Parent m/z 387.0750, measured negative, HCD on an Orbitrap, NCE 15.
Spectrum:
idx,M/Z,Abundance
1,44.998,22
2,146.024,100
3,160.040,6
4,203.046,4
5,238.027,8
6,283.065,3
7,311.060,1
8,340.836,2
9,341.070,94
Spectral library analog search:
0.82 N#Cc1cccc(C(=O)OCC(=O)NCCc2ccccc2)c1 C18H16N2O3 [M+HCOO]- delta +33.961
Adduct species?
[M+HCOO]-
Formula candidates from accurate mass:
C18H15ClN2O3 (-0.9 ppm), C15H18O7S (-1.5 ppm), C13H18ClF3N2OS (-3.7 ppm); 50 CHNOPSFCl formulas within 5 ppm
What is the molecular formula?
C18H15ClN2O3
Major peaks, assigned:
341.070 C18H14ClN2O3-; 238.027 C11H9ClNO3-; 203.046 C10H7N2O3-; 160.040 C9H6NO2-; 146.024 C8H4NO2-; 44.998 CHO2-
Name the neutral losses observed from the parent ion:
CH2O2 (formic acid from the adduct) to 341.070
SMILES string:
N#Cc1ccc(C(=O)OCC(=O)NCCc2ccc(Cl)cc2)cc1
